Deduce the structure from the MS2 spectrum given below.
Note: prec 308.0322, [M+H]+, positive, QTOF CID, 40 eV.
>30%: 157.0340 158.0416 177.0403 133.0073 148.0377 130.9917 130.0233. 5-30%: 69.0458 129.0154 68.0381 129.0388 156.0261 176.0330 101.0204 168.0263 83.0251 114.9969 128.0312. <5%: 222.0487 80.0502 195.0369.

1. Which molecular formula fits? C10H8F3N3O3S
2. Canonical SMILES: O=S(=O)(Nc1cc(C(F)(F)F)ccc1O)c1cn[nH]c1
